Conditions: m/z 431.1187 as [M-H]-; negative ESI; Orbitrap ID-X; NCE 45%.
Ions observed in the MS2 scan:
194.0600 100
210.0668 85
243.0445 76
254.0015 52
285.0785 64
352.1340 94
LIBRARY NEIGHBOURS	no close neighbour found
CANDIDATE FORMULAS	C13H29N4O6PS2 (-1.5 ppm), C22H25ClN2O3S (-3.4 ppm), C14H20N6O10 (+4.4 ppm); 126 CHNOPSFCl formulas within 5 ppm
FORMULA	C22H25ClN2O3S
